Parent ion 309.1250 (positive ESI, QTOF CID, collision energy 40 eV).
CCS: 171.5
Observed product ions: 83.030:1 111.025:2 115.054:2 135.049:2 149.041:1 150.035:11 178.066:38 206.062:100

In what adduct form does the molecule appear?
[M+H]+
Assigned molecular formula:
C15H17FN2O4
Deduced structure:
CC(CNC(=O)c1cc(N2CCCC2=O)ccc1F)C(=O)O
